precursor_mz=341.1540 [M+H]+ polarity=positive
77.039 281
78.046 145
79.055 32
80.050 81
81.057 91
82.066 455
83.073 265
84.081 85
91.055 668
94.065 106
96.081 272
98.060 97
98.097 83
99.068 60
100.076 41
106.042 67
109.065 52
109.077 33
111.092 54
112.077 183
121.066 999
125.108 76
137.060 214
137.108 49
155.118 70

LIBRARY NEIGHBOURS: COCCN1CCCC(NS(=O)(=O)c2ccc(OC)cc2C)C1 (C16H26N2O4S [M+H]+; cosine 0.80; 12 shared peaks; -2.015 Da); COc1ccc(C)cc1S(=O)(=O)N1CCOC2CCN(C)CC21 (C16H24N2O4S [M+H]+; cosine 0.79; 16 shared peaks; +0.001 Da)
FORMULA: C16H24N2O4S
PRECURSOR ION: C16H25N2O4S+
GROUPS: methoxy; tertiary amine; sulfonamide; benzene ring; piperidine; morpholine
SMILES: COc1ccc(S(=O)(=O)N2CCOC3CCN(C)CC32)c(C)c1
NAME: 4-(4-methoxy-2-methylbenzenesulfonyl)-6-methyl-octahydro-2H-pyrido[4,3-b][1,4]oxazine
INSTRUMENT: Bruker timsTOF Pro 2
COLLISION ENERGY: 60 eV
CCS: 181.9
